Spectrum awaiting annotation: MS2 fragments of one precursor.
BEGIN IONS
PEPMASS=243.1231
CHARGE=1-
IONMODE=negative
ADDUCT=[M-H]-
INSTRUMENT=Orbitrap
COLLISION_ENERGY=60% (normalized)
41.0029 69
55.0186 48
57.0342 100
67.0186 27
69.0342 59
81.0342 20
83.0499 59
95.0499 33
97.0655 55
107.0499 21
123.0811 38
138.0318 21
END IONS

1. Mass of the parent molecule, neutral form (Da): 244.1311
2. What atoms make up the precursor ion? C12H19O5-
3. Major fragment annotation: 123.0811 C8H11O-, 97.0655 C6H9O-, 95.0499 C6H7O-, 83.0499 C5H7O-, 69.0342 C4H5O-, 57.0342 C3H5O-, 55.0186 C3H3O-, 41.0029 C2HO-
4. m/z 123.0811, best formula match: C8H11O-
5. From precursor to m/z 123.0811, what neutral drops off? C4H8O4
6. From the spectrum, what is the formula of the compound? C12H20O5
7. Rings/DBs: 3
8. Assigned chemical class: Medium-chain hydroxy acids and derivatives
9. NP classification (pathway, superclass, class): Fatty acids > Fatty Acids and Conjugates
10. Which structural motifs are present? carboxylic acid; ester; alcohol; methoxy
11. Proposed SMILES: C=C(C(=O)O)C(CCCCC(C)O)C(=O)OC
12. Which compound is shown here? 8-hydroxy-3-methoxycarbonyl-2-methylidenenonanoic acid
